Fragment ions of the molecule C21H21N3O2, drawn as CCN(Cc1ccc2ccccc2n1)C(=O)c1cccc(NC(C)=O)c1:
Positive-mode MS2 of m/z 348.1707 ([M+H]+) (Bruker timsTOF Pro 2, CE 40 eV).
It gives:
ions = [(162.0555, 999), (142.0662, 65), (134.0606, 414), (93.0343, 46), (92.0505, 58)]
Collision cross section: 184.7
